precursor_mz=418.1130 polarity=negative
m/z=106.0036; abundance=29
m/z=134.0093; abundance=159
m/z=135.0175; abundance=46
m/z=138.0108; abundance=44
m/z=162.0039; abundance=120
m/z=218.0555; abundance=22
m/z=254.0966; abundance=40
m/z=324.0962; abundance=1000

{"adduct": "[M-H]-", "formula": "C19H16F3N5O3", "smiles": "c1(C2CN(C(=O)c3cnn(-c4ccc(=O)[nH]n4)c3C(F)(F)F)CCO2)ccccc1", "instrument": "Bruker timsTOF Pro 2", "collision_energy": "60 eV", "ccs": "197.5"}
